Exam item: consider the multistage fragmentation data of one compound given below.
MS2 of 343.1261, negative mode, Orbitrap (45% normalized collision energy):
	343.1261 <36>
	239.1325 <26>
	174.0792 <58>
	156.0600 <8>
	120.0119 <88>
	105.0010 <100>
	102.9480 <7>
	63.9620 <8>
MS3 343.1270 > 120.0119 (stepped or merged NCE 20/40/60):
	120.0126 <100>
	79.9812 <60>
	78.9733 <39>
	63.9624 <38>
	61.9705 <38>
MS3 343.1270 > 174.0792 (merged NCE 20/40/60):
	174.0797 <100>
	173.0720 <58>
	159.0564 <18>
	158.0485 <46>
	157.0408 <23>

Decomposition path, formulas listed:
C14H23N4O2S2- -(C11H17N3S)-> C3H6NO2S-
1. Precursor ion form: [M-H]-
2. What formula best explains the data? C14H24N4O2S2
3. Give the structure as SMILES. C1CCN(c2nnc(C(C)(C)C)s2)CC1NS(=O)(=O)C1CC1
4. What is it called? N-[1-(5-tert-butyl-1,3,4-thiadiazol-2-yl)piperidin-3-yl]cyclopropanesulfonamide
